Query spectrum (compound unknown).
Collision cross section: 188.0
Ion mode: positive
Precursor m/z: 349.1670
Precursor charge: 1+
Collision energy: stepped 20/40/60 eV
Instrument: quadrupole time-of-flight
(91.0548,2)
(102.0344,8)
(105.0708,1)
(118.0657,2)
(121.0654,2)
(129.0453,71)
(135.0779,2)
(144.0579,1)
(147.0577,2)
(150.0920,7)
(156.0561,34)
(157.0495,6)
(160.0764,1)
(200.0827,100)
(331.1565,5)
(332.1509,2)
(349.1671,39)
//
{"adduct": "[M+H]+", "precursor_ion": "C20H21N4O2+", "fragments": "200.0827 C11H10N3O+; 156.0561 C9H6N3+; 129.0453 C8H5N2+", "diagnostic_ions": "91.0548 = benzyl/tropylium", "formula": "C20H20N4O2", "smiles": "COc1ccccc1C1CN(C(=O)c2cnc3ccccc3n2)CCN1"}
